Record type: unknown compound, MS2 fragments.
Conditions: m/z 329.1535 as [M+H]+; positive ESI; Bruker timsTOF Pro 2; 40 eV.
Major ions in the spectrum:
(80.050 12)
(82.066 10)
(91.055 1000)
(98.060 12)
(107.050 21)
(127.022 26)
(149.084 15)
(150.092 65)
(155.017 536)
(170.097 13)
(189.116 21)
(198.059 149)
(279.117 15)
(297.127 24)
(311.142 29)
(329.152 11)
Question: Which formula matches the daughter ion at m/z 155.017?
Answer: C7H7O2S+
Question: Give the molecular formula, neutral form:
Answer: C15H24N2O4S
Question: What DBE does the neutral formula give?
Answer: 5
Question: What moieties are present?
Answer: alcohol; methoxy; tertiary amine; sulfonamide; benzene ring; pyrrolidine
Question: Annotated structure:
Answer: COC1CC(CO)N(Cc2cccc(S(=O)(=O)N(C)C)c2)C1
Question: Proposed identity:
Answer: 3-{[(2S,4S)-2-(hydroxymethyl)-4-methoxypyrrolidin-1-yl]methyl}-N,N-dimethylbenzene-1-sulfonamide
